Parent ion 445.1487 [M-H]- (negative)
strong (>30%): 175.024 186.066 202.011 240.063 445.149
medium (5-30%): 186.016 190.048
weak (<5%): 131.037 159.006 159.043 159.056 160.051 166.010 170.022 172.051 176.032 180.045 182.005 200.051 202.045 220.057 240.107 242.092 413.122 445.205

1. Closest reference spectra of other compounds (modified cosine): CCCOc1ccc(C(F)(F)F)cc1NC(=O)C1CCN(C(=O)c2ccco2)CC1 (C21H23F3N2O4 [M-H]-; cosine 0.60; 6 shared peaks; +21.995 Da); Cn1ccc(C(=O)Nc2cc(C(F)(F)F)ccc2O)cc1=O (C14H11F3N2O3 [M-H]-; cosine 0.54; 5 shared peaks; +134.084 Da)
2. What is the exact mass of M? 446.1566
3. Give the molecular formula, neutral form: C22H21F3N4O3
4. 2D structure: COc1ccc(C(F)(F)F)cc1NC(=O)C1CCCN(c2ccc(-c3ccco3)nn2)C1
5. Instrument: Orbitrap ID-X
6. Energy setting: stepped or merged NCE 20/45/60
